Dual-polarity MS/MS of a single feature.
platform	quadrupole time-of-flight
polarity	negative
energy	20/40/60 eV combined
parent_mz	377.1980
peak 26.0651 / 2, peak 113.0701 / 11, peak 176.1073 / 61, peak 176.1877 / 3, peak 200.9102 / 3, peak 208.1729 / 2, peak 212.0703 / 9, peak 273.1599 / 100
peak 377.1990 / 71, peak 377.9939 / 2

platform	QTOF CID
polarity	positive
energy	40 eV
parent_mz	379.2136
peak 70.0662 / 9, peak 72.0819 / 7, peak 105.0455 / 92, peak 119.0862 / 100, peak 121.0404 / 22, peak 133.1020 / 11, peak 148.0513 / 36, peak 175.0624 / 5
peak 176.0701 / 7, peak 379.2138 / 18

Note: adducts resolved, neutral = 378.2053 from 377.1980 as [M-H]-; 378.2063 from 379.2136 as [M+H]+.
Q: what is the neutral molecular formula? C22H26N4O2. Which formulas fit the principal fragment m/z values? from the [M+H]+ precursor, 148.0513 C7H6N3O+; 133.1020 C10H13+; 121.0404 C6H5N2O+; 119.0862 C9H11+; 105.0455 C6H5N2+. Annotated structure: Cc1ccc(CCC(=O)NC(c2nc(-c3ccncc3)no2)C(C)C)c(C)c1.
